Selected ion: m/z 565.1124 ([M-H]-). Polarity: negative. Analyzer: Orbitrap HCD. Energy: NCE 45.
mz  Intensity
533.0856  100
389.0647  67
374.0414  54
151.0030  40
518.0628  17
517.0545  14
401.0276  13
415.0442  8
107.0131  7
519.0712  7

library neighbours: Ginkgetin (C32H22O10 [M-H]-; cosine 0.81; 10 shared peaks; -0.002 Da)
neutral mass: 566.1213
candidate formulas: C17H29ClF2N6O7S2 (+0.2 ppm), C21H28Cl2N4O10 (+2.5 ppm), C32H22O10 (-2.9 ppm), C22H32Cl2F4N2O2S2 (-3.8 ppm), C27H13F3N10O2 (+3.8 ppm); 419 CHNOPSFCl formulas within 5 ppm
formula: C32H22O10
neutral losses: CH4O (methanol) to 533.0856
diagnostic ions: 151.0030 = flavonoid A-ring RDA ion (1,3A-)
class: Phenylpropanoids and polyketides > Flavonoids > Biflavonoids and polyflavonoids
np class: Shikimates and Phenylpropanoids > Flavonoids > Flavones
smiles: O(C)c1ccc(-c2cc(=O)c3c(O)cc(O)cc3o2)cc1-c1c(O)cc(O)c2c(=O)cc(-c3ccc(OC)cc3)oc12
name: Isoginkgetin
